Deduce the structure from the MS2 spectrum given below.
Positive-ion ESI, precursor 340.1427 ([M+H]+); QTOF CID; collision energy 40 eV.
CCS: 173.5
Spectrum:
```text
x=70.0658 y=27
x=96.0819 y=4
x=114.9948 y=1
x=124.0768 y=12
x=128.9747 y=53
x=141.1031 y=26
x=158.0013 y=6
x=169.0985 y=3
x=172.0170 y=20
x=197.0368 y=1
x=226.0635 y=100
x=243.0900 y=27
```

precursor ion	C16H23ClN3O3+
fragments	243.0900 C11H16ClN2O2+, 226.0635 C11H13ClNO2+, 128.9747 C5H2ClO2+
formula	C16H22ClN3O3
rdbe	7
groups	amide, secondary amine, piperidine, pyrrolidine, furan, aryl chloride
smiles	C1(CNC(=O)C2CCCN2)CCCN(C(=O)c2ccc(Cl)o2)C1
name	N-{[1-(5-chlorofuran-2-carbonyl)piperidin-3-yl]methyl}pyrrolidine-2-carboxamide
